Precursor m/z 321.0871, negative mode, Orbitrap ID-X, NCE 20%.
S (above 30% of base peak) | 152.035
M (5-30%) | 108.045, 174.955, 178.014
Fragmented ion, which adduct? [M-H]-. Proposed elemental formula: C18H14N2O4. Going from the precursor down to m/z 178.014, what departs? C10H9N. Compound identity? FzM1.8. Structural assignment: O=C(Nc1cc(O)cc(C(=O)O)c1)Nc1ccc2ccccc2c1.
